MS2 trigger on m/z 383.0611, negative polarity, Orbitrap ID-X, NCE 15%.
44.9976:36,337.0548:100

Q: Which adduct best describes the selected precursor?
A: [M+HCOO]-
Q: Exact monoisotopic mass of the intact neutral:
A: 338.0630
Q: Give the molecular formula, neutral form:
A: C15H19BrN2O2
Q: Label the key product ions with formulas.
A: 337.0548 C15H18BrN2O2-
Q: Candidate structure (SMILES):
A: O=C(NC1CN(C2CCOCC2)C1)c1cccc(Br)c1
Q: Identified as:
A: 3-bromo-N-[1-(oxan-4-yl)azetidin-3-yl]benzamide
